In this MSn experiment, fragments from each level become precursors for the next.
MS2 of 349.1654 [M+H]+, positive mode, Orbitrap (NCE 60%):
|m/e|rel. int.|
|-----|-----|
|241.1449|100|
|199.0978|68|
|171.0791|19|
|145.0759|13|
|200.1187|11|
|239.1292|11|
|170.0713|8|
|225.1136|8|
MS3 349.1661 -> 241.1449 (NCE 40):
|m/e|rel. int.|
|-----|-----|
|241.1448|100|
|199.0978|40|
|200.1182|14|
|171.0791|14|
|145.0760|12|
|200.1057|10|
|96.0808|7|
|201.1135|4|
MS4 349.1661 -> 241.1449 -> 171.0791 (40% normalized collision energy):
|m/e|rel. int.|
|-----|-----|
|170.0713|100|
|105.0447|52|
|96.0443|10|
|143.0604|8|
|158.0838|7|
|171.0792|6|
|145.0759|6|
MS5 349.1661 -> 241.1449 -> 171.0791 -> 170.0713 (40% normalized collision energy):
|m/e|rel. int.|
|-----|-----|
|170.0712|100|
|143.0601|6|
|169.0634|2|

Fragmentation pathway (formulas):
C20H21N4O2+ -(C6H4O2)-> C14H17N4+ -(C4H8N)-> C10H9N3+ -(H)-> C10H8N3+
FORMULA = C20H20N4O2
SMILES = n1cccc(-c2nc(C)cc(N(C)CC3COc4ccccc4O3)n2)c1
